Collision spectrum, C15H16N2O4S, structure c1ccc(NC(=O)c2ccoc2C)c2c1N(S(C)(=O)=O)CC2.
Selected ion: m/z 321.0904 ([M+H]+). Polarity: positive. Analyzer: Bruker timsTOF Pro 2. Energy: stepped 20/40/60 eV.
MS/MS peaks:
**+++ [>30%]** 109.029 [C6H5O2+], 321.091 [C15H17N2O4S+]
**++ [5-30%]** 131.061 [C8H7N2+], 241.098 [C14H13N2O2+], 242.105 [C14H14N2O2+]
**+ [<5%]** 83.050 [C5H7O+], 133.077 [C8H9N2+], 159.056 [C9H7N2O+]
Ion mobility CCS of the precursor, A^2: 175.7
